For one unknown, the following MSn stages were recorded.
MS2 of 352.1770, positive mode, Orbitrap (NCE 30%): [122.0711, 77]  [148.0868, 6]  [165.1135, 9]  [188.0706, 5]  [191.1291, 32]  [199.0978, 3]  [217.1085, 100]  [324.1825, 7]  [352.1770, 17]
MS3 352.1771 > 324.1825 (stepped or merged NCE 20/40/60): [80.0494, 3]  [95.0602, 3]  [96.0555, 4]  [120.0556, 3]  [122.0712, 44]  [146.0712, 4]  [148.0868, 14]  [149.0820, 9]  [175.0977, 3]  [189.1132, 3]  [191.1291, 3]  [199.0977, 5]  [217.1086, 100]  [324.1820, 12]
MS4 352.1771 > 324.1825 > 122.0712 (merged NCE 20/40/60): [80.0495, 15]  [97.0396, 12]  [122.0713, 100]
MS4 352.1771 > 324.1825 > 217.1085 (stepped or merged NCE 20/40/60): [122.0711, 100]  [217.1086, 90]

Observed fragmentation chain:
C19H22N5O2+ -(CO)-> C18H22N5O+ -(C12H14N2O)-> C6H8N3+
C19H22N5O2+ -(CO)-> C18H22N5O+ -(C7H9N)-> C11H13N4O+
1. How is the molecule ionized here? [M+H]+
2. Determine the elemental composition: C19H21N5O2
3. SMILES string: Cc1cccc(N2C(=O)CC(N3CCN(c4ncccn4)CC3)C2=O)c1
